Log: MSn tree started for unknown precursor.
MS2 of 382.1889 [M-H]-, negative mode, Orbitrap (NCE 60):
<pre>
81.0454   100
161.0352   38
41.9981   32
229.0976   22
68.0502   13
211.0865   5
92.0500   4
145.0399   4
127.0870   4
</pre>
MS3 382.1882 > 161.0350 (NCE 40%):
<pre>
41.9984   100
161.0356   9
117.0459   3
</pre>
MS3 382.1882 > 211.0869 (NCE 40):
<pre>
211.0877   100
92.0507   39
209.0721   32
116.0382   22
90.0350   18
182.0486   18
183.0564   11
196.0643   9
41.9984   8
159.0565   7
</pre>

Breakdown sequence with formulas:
C20H24N5O3- -(C12H19N3O)-> C8H5N2O2-
C20H24N5O3- -(C7H13N3O2)-> C13H11N2O-
1. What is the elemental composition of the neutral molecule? C20H25N5O3
2. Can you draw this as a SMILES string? CCn1nc(C)cc1C(=O)Nc1ccccc1C(=O)N1CCC(C(N)=O)CC1
